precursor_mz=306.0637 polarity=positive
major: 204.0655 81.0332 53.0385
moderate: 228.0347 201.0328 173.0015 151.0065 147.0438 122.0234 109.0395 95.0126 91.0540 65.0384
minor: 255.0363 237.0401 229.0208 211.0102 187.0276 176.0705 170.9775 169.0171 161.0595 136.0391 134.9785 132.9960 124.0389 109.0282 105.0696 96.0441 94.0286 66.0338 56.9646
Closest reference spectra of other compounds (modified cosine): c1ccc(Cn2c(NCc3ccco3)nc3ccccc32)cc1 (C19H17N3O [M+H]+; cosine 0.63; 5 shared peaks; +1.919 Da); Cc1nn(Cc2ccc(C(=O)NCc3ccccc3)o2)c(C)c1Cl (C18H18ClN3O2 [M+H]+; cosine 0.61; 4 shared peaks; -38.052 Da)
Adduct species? [M+H]+
Neutral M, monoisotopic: 305.0567
Write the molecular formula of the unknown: C14H12ClN3O3
Major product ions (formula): 204.0655 C11H10NO3+, 81.0332 C5H5O+, 53.0385 C4H5+
Propose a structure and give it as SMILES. O=C(NCc1ccco1)c1ccc(Cn2cc(Cl)cn2)o1
Instrument: Orbitrap ID-X, MSn scans merged into one pseudo-MS2
Energy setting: stepped or merged NCE 15/20/40/60
